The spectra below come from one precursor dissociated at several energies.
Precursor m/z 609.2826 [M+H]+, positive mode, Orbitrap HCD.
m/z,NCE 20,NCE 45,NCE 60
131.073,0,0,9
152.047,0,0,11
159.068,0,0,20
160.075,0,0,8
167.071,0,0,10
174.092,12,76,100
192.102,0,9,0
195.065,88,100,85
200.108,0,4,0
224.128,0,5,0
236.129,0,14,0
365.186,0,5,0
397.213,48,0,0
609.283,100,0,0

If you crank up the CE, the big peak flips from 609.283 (C33H41N2O9+) to 174.092 (C11H12NO+).
Major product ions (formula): 397.213 C23H29N2O4+, 236.129 C13H18NO3+, 195.065 C10H11O4+, 174.092 C11H12NO+, 167.071 C9H11O3+, 159.068 C10H9NO+, 152.047 C8H8O3+
Neutral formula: C33H40N2O9
What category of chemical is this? Yohimbine alkaloids
Report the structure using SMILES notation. COC(=O)C1C2CC3c4[nH]c5cc(OC)ccc5c4CCN3CC2CC(OC(=O)c2cc(OC)c(OC)c(OC)c2)C1OC
Can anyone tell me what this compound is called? reserpine
Dominant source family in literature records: Apocynaceae
